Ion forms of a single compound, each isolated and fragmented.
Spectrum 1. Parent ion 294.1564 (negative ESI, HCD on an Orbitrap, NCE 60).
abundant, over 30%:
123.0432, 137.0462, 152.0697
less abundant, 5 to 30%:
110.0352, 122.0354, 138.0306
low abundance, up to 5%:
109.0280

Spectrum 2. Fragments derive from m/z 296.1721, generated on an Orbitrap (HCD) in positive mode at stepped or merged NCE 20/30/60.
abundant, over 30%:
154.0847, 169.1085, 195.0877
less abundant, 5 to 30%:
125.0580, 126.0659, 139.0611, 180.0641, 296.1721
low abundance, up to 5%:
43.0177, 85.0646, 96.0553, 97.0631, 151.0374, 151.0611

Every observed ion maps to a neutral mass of 295.1637 from 294.1564 as [M-H]-; 295.1648 from 296.1721 as [M+H]+.
Question: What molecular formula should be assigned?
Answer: C13H21N5O3
Question: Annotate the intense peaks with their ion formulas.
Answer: from the [M+H]+ precursor, 195.0877 C8H11N4O2+; 169.1085 C7H13N4O+; 154.0847 C6H10N4O+; 139.0611 C5H7N4O+; 125.0580 C5H7N3O+
Question: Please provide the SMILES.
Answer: COc1ncnc(N(C)C)c1NC(=O)NC1(C)CCOC1
